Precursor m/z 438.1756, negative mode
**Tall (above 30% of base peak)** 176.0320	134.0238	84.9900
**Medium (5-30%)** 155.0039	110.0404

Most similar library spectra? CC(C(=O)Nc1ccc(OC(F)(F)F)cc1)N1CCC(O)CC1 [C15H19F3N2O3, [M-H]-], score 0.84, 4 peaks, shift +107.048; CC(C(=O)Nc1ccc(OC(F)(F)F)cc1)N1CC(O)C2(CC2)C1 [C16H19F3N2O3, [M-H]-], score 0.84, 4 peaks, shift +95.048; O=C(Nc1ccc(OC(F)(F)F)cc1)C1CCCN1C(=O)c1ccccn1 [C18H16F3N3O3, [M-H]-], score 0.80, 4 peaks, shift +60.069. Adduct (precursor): [M-H]-. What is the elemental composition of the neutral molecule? C20H24F3N5O3. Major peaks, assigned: 84.9900 CF3O-. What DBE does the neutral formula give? 10. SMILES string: Cn1nc(C2CCN(CC(=O)Nc3ccc(OC(F)(F)F)cc3)CC2)n(C2CC2)c1=O. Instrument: Orbitrap ID-X. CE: 60% (normalized).
